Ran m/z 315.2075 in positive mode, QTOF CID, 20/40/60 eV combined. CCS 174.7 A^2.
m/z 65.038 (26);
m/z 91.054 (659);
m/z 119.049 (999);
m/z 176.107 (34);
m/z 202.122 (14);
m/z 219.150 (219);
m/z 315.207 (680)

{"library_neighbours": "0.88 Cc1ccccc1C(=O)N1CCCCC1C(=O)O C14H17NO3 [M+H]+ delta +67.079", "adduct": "[M+H]+", "neutral_mass": "314.1994", "formula": "C19H26N2O2", "smiles": "C1CN(C(=O)c2cccc(C)c2)CCCN1C(=O)CCC1CC1"}
